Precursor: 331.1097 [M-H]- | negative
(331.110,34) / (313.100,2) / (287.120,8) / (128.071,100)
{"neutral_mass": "332.1172", "candidate_formulas": "C17H17FN2O4 (-0.8 ppm), C11H21N6O2PS (-4.4 ppm), C13H23ClF2O5 (-9.7 ppm), C10H26ClN4O2PS (-9.9 ppm); 77 CHNOPSFCl formulas within 10 ppm", "formula": "C17H17FN2O4", "smiles": "O=C(O)C1CCCCN1C(=O)Cc1coc(-c2ccc(F)cc2)n1", "instrument": "Bruker timsTOF Pro 2", "collision_energy": "20 eV", "ccs": "252.3"}
